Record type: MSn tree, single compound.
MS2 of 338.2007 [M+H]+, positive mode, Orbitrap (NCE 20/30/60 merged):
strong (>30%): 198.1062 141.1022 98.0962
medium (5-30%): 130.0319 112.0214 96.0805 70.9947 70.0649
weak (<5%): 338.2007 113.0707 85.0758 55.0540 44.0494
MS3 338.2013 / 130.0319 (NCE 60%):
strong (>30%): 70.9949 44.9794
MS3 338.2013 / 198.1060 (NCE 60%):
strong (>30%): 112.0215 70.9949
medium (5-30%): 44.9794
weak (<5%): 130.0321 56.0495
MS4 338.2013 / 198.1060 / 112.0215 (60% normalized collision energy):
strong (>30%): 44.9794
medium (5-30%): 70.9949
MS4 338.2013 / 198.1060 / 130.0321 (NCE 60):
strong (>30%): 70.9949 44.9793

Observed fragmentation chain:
C16H28N5OS+, minus C7H12N2O gives C9H16N3S+, minus C4H10N2 gives C5H6NS+
Formula	C16H27N5OS
Smiles	Cc1nc(CN2CCN(C(=O)NC3CCN(C)CC3)CC2)cs1
